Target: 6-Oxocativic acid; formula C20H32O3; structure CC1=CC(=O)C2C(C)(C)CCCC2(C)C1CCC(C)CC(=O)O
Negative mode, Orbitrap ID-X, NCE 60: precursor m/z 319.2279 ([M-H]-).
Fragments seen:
151.1131|3(C10H15O-) 173.0970|3(C12H13O-) 188.1207|3(C13H16O-) 189.1284|100(C13H17O-) 191.1439|2(C13H19O-) 201.1284|3(C14H17O-) 203.1074|3(C13H15O2-) 203.1436|3(C14H19O-) 205.1595|25(C14H21O-) 217.1591|2(C15H21O-) 243.1752|3(C17H23O-) 259.2058|26(C18H27O-) 275.2371|8(C19H31O-) 319.2276|2(C20H31O3-)
